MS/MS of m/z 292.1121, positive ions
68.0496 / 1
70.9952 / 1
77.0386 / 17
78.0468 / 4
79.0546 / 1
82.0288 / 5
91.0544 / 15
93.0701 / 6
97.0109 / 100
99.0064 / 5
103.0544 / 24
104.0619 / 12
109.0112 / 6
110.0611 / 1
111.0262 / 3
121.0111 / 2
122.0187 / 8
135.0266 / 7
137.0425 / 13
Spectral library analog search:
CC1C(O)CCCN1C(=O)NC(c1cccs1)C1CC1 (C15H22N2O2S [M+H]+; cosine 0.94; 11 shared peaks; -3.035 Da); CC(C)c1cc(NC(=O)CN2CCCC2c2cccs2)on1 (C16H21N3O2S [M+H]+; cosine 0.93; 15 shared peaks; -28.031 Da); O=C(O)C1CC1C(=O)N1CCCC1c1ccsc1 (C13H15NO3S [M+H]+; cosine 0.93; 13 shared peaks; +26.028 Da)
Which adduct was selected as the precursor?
[M+H]+
Give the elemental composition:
C14H17N3O2S
Assigned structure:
Cc1cc(NC(=O)CN2CCCC2c2cccs2)on1
What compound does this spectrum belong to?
N-(3-methyl-1,2-oxazol-5-yl)-2-[2-(thiophen-2-yl)pyrrolidin-1-yl]acetamide
MS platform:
Bruker timsTOF Pro 2
CE:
60 eV
Collision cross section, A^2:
167.4
